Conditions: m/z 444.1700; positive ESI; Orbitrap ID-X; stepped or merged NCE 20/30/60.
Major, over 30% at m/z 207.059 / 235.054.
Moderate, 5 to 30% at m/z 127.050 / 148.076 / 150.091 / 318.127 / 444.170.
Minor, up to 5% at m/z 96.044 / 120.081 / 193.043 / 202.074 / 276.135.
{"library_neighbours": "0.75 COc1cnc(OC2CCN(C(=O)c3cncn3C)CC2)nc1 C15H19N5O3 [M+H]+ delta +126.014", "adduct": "[M+H]+", "candidate_formulas": "C21H25N5O4S (0.0 ppm), C16H26ClN9O2S (+1.9 ppm), C16H31ClF4NO4P (+2.7 ppm), C13H24ClF2N9O4 (+4.4 ppm); 99 CHNOPSFCl formulas within 5 ppm", "formula": "C21H25N5O4S", "groups": "amide; methoxy; thioether; piperidine; pyrimidine", "smiles": "COc1cnc(OC2CCN(C(=O)CC3CSc4nc5c(c(=O)n43)CCC5)CC2)nc1"}
